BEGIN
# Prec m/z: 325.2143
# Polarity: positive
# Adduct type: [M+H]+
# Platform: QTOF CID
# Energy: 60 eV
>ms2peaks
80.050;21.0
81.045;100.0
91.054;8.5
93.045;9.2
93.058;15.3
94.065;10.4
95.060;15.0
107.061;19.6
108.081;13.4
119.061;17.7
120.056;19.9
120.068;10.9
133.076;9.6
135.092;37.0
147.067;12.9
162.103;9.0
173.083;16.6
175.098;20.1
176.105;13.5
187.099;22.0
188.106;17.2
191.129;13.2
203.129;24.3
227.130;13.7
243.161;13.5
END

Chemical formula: C18H24N6
Structure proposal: CC(C)(C)c1cc2c(N3CCCC(c4ccn[nH]4)C3)nccn2n1
